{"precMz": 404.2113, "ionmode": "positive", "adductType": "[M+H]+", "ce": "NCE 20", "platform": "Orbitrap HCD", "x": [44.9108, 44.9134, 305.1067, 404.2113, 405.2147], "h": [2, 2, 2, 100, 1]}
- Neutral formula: C20H29N5O2S
- What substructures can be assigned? sulfonamide, benzene ring, pyrrolidine, imidazole
- Translate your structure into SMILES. n1c(N2CC3CN(S(=O)(=O)N4CCCCCC4)CC3C2)n(C)c2ccccc12
